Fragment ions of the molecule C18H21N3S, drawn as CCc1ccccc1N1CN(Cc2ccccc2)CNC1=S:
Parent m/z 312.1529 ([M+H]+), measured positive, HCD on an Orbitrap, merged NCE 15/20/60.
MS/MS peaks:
91.0540[100%] C7H7+; 120.0807[89%] C8H10N+; 193.0796[56%] C10H13N2S+; 130.0650[23%] C9H8N+; 312.1537[12%] C18H22N3S+; 134.0964[6%] C9H12N+; 164.0529[5%] C9H10NS+; 119.0728[4%] C8H9N+; 106.0649[2%] C7H8N+
